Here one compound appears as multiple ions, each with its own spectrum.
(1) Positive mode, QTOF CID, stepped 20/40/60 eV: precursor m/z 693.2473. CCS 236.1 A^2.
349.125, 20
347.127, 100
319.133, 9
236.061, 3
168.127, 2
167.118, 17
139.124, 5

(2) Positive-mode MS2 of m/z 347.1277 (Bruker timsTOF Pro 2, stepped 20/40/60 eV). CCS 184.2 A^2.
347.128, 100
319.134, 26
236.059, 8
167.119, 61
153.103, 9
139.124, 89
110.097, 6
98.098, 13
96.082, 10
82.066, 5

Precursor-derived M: 346.1200 from 693.2473 as [2M+H]+, 346.1204 from 347.1277 as [M+H]+.
1. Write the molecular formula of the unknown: C17H19ClN4O2
2. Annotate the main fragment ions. from the [2M+H]+ precursor, 347.127 C17H20ClN4O2+, 167.118 C9H15N2O+, 139.124 C8H15N2+
3. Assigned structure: O=C1CN(Cc2nc3ccc(Cl)cc3c(=O)[nH]2)CC2CCCCN12
